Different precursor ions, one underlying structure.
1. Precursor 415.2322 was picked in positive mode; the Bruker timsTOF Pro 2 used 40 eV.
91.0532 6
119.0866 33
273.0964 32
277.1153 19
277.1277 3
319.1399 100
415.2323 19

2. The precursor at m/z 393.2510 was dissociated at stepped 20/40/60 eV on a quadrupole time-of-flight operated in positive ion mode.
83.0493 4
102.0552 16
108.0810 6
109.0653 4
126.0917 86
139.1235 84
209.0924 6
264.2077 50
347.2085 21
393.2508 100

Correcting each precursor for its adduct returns 392.2430 from 415.2322 as [M+Na]+; 392.2437 from 393.2510 as [M+H]+.
- Best-fit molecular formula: C20H32N4O4
- Assigned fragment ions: from the [M+Na]+ precursor, 319.1399 C15H19N4O4+; 273.0964 C11H14N4NaO3+
- What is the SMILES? C1CCCCCC1c1noc(CC2CCCN(C(=O)CNC(=O)OCC)C2)n1
